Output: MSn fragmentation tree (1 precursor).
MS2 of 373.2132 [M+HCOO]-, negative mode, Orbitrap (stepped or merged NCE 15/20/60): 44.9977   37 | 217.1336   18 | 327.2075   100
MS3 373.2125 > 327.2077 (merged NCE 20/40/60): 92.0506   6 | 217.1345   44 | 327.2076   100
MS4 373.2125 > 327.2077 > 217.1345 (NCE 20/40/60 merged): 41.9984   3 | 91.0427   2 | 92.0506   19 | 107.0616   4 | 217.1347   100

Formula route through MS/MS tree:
C21H29N2O4- -(CH2O2)-> C20H27N2O2- -(C7H10O)-> C13H17N2O-
- What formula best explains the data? C20H28N2O2
- Proposed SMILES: O=C(Nc1ccc(C(=O)N2CCCCCC2)cc1)C1CCCCC1
- Molecule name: N-[4-(1-azepanylcarbonyl)phenyl]cyclohexanecarboxamide
